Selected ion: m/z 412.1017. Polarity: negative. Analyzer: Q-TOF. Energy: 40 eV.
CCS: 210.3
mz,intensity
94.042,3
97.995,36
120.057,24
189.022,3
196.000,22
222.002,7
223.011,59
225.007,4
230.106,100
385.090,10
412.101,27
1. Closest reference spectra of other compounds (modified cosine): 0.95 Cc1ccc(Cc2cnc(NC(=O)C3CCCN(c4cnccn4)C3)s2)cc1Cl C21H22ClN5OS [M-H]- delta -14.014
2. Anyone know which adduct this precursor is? [M-H]-
3. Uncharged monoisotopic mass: 413.1077
4. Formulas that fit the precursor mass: C17H18ClF6N3 (-0.9 ppm), C18H25ClN3O2PS (-0.9 ppm), C20H20ClN5OS (+3.1 ppm); 191 CHNOPSFCl formulas within 10 ppm
5. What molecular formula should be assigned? C20H20ClN5OS
6. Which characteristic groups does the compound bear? amide; benzene ring; piperidine; thiazole; aryl chloride
7. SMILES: O=C(Nc1ncc(Cc2cccc(Cl)c2)s1)C1CCCN(c2cnccn2)C1
